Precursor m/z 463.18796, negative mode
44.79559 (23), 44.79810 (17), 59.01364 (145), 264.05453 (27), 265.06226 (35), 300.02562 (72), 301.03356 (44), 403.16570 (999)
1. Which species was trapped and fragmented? [M-H]-
2. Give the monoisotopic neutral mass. 464.1966
3. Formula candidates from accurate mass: C15H31ClF2N6O6 (-2.0 ppm), C25H33ClO6 (-2.9 ppm), C16H35ClF2N6OS2 (-3.9 ppm); 123 CHNOPSFCl formulas within 5 ppm
4. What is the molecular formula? C25H33ClO6
5. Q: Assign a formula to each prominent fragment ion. 403.16570 C23H28ClO4-, 265.06226 C14H14ClO3-, 59.01364 C2H3O2-
6. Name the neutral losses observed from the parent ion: C2H4O2 (acetic acid) to 403.16570
7. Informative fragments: 59.01364 = acetate or sugar cross-ring ion
8. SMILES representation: CC(=O)OC(CC1(C)C(C)CCC(=O)C1C)C(C)=CCc1c(O)c(Cl)c(C)c(C=O)c1O
9. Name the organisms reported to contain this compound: Neonectria coccinea, Nectria selenosporii
10. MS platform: Orbitrap ID-X
11. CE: NCE 30%
